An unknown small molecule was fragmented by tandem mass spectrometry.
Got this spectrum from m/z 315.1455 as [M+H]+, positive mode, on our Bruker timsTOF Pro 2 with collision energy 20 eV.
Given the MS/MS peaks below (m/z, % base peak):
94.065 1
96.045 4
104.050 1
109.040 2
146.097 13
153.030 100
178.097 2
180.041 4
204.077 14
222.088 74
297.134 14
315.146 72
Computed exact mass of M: 314.1379. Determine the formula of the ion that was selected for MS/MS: C16H19N4O3+. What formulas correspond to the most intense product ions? 297.134 C16H17N4O2+; 222.088 C10H12N3O3+; 204.077 C10H10N3O2+; 153.030 C6H5N2O3+; 146.097 C10H12N+. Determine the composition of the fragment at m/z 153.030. C6H5N2O3+. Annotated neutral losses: H2O (water) to 297.134. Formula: C16H18N4O3. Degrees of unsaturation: 10. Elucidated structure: Cn1nc(C(=O)O)cc1C(=O)NC1CC(Nc2ccccc2)C1.
